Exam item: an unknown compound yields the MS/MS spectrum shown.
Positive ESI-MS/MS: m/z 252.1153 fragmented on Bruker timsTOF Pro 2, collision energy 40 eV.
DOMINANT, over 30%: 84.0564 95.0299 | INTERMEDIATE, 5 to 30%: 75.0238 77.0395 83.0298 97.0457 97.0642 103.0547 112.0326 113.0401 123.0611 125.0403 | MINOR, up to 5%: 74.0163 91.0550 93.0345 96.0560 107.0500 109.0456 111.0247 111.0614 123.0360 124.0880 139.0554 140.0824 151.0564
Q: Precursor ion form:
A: [M+H]+
Q: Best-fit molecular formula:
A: C12H14FN3O2
Q: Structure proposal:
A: Cc1cn(CC(O)COc2ccc(F)cc2)nn1
Q: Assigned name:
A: 1-(4-fluorophenoxy)-3-(4-methyl-1H-1,2,3-triazol-1-yl)propan-2-ol
